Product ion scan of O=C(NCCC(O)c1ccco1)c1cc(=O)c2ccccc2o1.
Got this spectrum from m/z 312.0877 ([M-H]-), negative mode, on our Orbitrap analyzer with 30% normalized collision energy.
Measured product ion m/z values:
Peak m/z,RA
145.0287,1.000
109.0289,0.567
44.0137,0.413
41.9980,0.400
189.0186,0.031
312.0869,0.024
